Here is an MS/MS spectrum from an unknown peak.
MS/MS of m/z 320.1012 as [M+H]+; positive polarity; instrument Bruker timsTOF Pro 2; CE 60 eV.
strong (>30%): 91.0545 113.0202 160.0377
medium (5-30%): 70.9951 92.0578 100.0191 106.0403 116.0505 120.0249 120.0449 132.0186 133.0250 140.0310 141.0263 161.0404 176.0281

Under [M+H]+, neutral M equals 320.1012 - 1.0073 = 319.0939 Da.
formula_candidates=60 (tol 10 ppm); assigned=C16H12F3N3O; error=+2.1 ppm; rdbe=11
MS2 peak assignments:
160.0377 C7H5F3N+, loss of C9H8N2O
140.0310 C7H4F2N+, loss of C9H9FN2O
120.0249 C7H3FN+, loss of C9H10F2N2O
113.0202 C6H3F2+, loss of C10H10FN3O
91.0545 C7H7+, loss of C9H6F3N3O; benzyl/tropylium
The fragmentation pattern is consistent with Fc1cc(F)c(NCc2nnc(Cc3ccccc3)o2)cc1F, formula C16H12F3N3O.
